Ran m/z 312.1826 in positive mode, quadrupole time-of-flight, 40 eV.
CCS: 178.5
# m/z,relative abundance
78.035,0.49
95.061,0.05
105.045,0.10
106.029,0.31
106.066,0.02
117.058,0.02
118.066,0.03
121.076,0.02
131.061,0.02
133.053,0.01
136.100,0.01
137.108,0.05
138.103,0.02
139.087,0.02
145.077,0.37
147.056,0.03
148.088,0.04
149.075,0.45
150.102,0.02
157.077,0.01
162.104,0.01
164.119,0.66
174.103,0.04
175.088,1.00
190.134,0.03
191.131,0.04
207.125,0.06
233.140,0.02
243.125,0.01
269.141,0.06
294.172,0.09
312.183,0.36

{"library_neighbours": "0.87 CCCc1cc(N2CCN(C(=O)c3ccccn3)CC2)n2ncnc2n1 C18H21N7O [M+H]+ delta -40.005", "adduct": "[M+H]+", "candidate_formulas": "C17H21N5O (+2.3 ppm), C13H29NO5S (-4.2 ppm), C9H25N7O3S (+4.4 ppm), C11H23F2N5O3 (-5.1 ppm); 21 CHNOPSFCl formulas within 10 ppm", "formula": "C17H21N5O", "fragments": "294.172 C17H20N5+; 269.141 C15H17N4O+; 175.088 C10H11N2O+; 164.119 C9H14N3+; 145.077 C9H9N2+; 106.029 C6H4NO+; 105.045 C6H5N2+; 78.035 C5H4N+", "smiles": "C(C)(C)c1nccc(N2CCN(C(=O)c3ccccn3)CC2)n1"}
